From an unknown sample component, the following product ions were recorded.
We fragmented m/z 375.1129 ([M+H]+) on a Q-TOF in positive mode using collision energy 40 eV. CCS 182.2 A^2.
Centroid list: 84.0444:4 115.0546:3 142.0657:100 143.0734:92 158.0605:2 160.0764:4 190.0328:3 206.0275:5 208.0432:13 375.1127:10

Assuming [M+H]+, subtracting the adduct gives 375.1129 - 1.0073 = 374.1056 Da for the neutral.
Mass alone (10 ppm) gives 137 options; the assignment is C17H18N4O4S, error +2.0 ppm, RDBE 11.
Consistent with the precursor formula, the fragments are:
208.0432 C10H10NO2S+, loss of C7H9N3O2
206.0275 C10H8NO2S+, loss of C7H11N3O2
143.0734 C10H9N+, loss of C7H10N3O4S
142.0657 C10H8N+, loss of C7H11N3O4S
84.0444 C4H6NO+, loss of C13H13N3O3S
Fragment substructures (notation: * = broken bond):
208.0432 *S(=O)(=O)c1ccc(C)c2ncccc12
206.0275 *S(=O)(=O)c1ccc(C)c2ncccc12
143.0734 *c1ccc(C)c2ncccc12
142.0657 *c1ccc(C)c2ncccc12
ID: Cc1noc(C2COCCN2S(=O)(=O)c2ccc(C)c3ncccc23)n1  FORMULA: C17H18N4O4S
A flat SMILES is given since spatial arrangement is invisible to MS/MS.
